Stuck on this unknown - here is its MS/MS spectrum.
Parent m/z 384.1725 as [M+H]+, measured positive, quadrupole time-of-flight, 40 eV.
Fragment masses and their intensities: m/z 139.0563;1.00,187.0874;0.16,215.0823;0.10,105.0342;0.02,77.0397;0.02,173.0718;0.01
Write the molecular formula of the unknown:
C21H22FN3O3
Putative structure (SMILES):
COc1ccc(CN(C)C(=O)CCCc2nc3ccccc3c(=O)[nH]2)cc1F
Name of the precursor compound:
N-[(3-fluoro-4-methoxyphenyl)methyl]-N-methyl-4-(4-oxo-3,4-dihydroquinazolin-2-yl)butanamide
